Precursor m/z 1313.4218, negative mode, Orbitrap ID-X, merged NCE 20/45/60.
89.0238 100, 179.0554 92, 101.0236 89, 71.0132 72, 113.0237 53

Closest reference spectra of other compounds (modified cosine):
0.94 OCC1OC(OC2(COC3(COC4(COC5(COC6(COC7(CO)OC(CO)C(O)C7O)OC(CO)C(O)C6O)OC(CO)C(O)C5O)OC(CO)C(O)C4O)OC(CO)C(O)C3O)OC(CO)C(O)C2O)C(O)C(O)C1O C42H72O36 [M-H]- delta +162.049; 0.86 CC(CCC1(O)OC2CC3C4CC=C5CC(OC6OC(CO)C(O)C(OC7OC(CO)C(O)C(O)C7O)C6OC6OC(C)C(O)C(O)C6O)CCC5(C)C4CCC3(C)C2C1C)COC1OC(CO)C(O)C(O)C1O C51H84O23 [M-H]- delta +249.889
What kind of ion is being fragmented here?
[M-H]-
Neutral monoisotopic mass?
1314.4332
What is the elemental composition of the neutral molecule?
C48H82O41
Peaks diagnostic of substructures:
113.0237 = hexuronic-acid or hexose ring fragment
SMILES:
OCC1OC(OC2(COC3(COC4(COC5(COC6(COC7(COC8(CO)OC(CO)C(O)C8O)OC(CO)C(O)C7O)OC(CO)C(O)C6O)OC(CO)C(O)C5O)OC(CO)C(O)C4O)OC(CO)C(O)C3O)OC(CO)C(O)C2O)C(O)C(O)C1O
Which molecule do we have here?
Fructo-oligosaccharide DP8/GF7
